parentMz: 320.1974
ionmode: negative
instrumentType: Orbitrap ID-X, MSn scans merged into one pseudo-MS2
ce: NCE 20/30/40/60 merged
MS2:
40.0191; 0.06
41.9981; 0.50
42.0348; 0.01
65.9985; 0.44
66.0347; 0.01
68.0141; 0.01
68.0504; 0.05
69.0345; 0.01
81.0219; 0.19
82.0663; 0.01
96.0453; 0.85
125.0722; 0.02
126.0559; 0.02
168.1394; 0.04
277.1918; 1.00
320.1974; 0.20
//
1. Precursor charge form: [M-H]-
2. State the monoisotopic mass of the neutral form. 321.2052
3. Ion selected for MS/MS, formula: C17H26N3O3-
4. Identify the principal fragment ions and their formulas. 96.0453 C5H6NO-; 41.9981 CNO-; 40.0191 C2H2N-
5. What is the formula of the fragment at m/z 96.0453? C5H6NO-
6. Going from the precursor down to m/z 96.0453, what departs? C12H20N2O2
7. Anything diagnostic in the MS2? 41.9981 = cyanate
8. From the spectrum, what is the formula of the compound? C17H27N3O3
9. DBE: 6
10. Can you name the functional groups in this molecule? amide; pyrimidine
11. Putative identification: 4-cyclohexyl-N-[(1-ethyl-2,4-dioxo-1,2,3,4-tetrahydropyrimidin-5-yl)methyl]butanamide
12. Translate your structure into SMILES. O=c1[nH]c(=O)n(CC)cc1CNC(=O)CCCC1CCCCC1
